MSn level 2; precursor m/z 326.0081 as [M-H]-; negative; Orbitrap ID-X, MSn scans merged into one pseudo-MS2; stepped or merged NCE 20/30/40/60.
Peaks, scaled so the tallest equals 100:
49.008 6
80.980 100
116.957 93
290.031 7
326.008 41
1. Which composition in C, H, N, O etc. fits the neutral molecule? C14H14ClNO2S2
2. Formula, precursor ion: C14H13ClNO2S2-
3. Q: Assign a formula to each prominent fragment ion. 290.031 C14H12NO2S2-; 116.957 C4H2ClS-; 80.980 C4HS-
4. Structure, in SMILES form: O=C(NC1(c2cccs2)CCOCC1)c1ccc(Cl)s1
